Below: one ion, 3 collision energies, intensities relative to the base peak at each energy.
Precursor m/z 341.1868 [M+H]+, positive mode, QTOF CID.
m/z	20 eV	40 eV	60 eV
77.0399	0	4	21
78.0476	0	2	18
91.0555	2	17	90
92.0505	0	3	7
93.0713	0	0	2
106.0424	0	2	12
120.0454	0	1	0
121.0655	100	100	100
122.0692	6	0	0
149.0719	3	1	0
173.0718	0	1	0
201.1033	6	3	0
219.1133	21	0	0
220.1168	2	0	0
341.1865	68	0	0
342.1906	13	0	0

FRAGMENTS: 219.1133 C12H15N2O2+, 121.0655 C8H9O+, 106.0424 C7H6O+, 91.0555 C7H7+, 78.0476 C6H6+, 77.0399 C6H5+
FORMULA: C20H24N2O3
SMILES: COc1cccc(CN(CC2CCCO2)C(=O)c2ccc(C)cn2)c1
